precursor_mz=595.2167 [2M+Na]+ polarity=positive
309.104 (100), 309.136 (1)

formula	C16H18N2OS
precursor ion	C32H36N4NaO2S2+
fragments	309.104 C16H18N2NaOS+
instrument	Bruker timsTOF Pro 2
collision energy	60 eV
ccs	248.9
